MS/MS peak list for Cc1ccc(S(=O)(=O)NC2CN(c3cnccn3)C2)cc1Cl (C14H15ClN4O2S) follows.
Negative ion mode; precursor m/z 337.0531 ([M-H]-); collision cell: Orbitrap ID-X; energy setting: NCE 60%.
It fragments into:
Big peaks [> 30 %]: 230.0038	188.9773	125.0156	64.9697	63.9619. Mid-size peaks [5–30 %]: 139.0312	120.0560	93.0452.
